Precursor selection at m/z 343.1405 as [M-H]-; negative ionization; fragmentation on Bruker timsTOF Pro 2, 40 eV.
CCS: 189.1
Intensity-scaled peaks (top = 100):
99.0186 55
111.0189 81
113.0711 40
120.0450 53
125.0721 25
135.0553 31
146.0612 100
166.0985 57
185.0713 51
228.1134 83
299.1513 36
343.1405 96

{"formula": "C17H20N4O4", "smiles": "CC1(C(=O)NCCc2nc(=O)o[nH]2)CCCN1C(=O)c1ccccc1"}
